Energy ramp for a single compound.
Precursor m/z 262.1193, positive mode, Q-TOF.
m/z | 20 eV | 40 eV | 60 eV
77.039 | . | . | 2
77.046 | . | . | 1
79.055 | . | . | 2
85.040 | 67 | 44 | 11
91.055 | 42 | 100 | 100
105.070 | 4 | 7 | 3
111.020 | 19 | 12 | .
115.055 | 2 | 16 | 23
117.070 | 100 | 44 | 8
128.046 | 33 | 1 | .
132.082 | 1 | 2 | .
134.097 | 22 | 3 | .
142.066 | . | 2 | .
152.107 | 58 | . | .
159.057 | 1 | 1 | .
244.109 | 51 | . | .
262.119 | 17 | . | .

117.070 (C9H9+) is most intense at low collision energy but is overtaken by 91.055 (C7H7+) at high collision energy.
Q: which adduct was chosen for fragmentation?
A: [M+H]+
Q: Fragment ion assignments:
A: 244.109 C13H14N3O2+; 152.107 C9H14NO+; 134.097 C9H12N+; 128.046 C4H6N3O2+; 117.070 C9H9+; 115.055 C9H7+; 111.020 C4H3N2O2+; 91.055 C7H7+
Q: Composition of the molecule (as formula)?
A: C13H15N3O3
Q: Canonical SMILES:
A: O=C(Nc1ccon1)NC(CO)Cc1ccccc1
